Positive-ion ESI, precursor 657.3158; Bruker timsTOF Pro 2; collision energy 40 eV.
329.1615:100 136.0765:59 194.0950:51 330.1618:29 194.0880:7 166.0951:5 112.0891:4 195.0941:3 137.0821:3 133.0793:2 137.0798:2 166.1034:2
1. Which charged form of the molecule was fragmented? [2M+H]+
2. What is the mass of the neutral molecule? 328.1535
3. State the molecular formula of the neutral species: C17H20N4O3
4. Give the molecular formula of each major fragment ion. 329.1615 C17H21N4O3+; 136.0765 C8H10NO+
5. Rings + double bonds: 10
6. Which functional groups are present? amide, lactam, methoxy, benzene ring, pyrazole
7. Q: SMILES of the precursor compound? COc1ccc(N2CC(C(=O)Nc3c(C)n[nH]c3C)CC2=O)cc1
